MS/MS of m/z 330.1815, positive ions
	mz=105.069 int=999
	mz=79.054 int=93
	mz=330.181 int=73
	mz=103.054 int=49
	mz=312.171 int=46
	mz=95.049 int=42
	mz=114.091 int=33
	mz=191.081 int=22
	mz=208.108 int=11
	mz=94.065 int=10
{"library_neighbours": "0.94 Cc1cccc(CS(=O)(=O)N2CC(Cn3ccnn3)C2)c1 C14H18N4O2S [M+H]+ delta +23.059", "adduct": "[M+H]+", "neutral_mass": "329.1739", "formula": "C18H23N3O3", "fragments": "312.171 C18H22N3O2+, 105.069 C8H9+, 103.054 C8H7+, 95.049 C6H7O+, 79.054 C6H7+", "groups": "carboxylic acid, alcohol, secondary amine, benzene ring, pyrazole", "smiles": "c1(CNC2CC(Cn3cc(C(=O)O)cn3)CC2O)ccccc1C", "instrument": "Orbitrap ID-X", "collision_energy": "stepped or merged NCE 20/30/60"}
